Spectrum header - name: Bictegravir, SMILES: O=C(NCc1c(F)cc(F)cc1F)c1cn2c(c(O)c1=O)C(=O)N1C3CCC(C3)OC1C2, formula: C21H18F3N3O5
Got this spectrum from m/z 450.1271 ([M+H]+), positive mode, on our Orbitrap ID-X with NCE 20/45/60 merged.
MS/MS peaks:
m/z 307.0921(1.000); 145.0256(0.420); 450.1268(0.201) [C21H19F3N3O5+]; 279.0973(0.107); 289.0817(0.074) [C14H13N2O5+]; 245.0918(0.071) [C13H13N2O3+]; 196.0238(0.070); 60.0442(0.066) [C2H6NO+]
